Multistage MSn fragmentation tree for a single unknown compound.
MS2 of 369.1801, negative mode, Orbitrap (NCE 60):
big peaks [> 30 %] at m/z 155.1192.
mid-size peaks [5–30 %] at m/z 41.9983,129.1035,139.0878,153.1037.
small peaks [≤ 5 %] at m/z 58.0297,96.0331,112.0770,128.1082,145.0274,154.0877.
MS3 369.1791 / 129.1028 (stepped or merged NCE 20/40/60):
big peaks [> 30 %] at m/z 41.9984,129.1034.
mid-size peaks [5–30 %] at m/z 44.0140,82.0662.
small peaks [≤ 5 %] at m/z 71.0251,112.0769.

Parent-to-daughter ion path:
C19H24F3N2O2-, minus C13H11F3O gives C6H13N2O-
adduct	[M-H]-
formula	C19H25F3N2O2
smiles	CCC(C)C(NC(C)=O)C(=O)NC1CC(c2ccc(C(F)(F)F)cc2)C1
